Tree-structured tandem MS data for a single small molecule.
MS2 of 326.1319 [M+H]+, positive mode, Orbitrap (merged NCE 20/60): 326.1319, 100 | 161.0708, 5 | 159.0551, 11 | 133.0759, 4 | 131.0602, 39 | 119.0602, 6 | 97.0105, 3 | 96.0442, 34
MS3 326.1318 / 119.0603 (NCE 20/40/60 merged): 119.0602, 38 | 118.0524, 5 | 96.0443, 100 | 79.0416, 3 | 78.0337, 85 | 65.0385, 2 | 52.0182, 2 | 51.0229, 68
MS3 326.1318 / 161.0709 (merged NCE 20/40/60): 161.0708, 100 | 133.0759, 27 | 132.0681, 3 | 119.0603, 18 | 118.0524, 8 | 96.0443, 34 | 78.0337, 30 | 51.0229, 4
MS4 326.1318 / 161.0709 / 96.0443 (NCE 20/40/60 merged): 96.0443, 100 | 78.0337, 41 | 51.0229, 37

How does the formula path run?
C18H20N3OS+, minus C11H13NOS gives C7H7N2+
C18H20N3OS+, minus C9H11NS gives C9H9N2O+, minus C4H3N gives C5H6NO+
{"formula": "C18H19N3OS", "smiles": "c1csc(C2CCN(C(=O)c3c(C)nc4ccccn34)CC2)c1"}
